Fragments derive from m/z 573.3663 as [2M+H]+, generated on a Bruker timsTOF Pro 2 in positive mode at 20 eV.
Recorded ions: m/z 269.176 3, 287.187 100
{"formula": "C16H22N4O", "precursor_ion": "C32H45N8O2+", "fragments": "287.187 C16H23N4O+", "smiles": "Cc1ccc(CO)cc1NCc1nnc2n1CCCCC2", "name": "{4-methyl-3-[({5H,6H,7H,8H,9H-[1,2,4]triazolo[4,3-a]azepin-3-yl}methyl)amino]phenyl}methanol"}
